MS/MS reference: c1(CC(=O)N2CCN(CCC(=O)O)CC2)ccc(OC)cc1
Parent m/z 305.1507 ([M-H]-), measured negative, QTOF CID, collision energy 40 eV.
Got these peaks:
Intense at m/z 218.1060	189.0784	188.0725	176.0712	175.0876	157.0992	146.0615	106.0425.
Moderate at m/z 174.0554	162.0570	105.0347	85.0773.
CCS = 168.1
